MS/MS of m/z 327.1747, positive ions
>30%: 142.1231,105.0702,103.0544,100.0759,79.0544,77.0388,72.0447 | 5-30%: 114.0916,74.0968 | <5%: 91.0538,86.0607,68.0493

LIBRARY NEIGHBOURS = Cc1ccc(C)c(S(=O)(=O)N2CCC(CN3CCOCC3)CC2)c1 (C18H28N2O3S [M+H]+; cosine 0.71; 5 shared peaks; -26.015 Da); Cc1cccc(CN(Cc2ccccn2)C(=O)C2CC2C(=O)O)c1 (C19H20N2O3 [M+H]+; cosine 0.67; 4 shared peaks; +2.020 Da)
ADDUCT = [M+H]+
FORMULA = C16H26N2O3S
RDBE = 5
SMILES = C(CCNS(=O)(=O)c1ccc(C)cc1C)C(=O)N(CC)CC
NAME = 4-(2,4-dimethylbenzenesulfonamido)-N,N-diethylbutanamide
INSTRUMENT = Bruker timsTOF Pro 2
COLLISION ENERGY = 60 eV
CCS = 178.2
